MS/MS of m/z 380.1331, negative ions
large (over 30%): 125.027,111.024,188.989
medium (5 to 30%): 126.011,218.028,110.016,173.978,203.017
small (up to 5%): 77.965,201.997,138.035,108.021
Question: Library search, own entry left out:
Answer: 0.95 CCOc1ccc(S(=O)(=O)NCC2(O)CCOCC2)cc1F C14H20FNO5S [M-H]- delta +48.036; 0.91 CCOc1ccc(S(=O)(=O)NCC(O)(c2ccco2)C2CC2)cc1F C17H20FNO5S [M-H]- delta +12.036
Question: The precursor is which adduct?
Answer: [M-H]-
Question: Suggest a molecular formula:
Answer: C19H24FNO4S
Question: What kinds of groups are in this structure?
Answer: alcohol; sulfonamide; benzene ring; aryl fluoride
Question: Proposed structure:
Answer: CCOc1ccc(S(=O)(=O)NCC(C)(O)CCc2ccccc2)cc1F
Question: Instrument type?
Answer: Orbitrap ID-X
Question: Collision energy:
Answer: NCE 60%
